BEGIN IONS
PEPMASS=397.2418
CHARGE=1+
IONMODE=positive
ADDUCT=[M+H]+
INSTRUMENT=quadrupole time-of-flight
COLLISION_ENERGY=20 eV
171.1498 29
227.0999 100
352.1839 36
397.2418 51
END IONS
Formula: C20H30F2N4O2
Smiles: CN(C)C(CNC(=O)N1CCN(C2CCOCC2)CC1)c1c(F)cccc1F
